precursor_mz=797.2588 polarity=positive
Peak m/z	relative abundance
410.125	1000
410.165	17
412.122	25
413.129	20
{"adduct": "[2M+Na]+", "formula": "C20H22ClN3O3", "precursor_ion": "C40H44Cl2N6NaO6+", "instrument": "Bruker timsTOF Pro 2", "collision_energy": "60 eV", "ccs": "274.6"}
